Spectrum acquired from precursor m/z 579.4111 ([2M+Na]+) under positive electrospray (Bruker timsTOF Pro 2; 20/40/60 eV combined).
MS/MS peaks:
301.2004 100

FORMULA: C15H26N4O
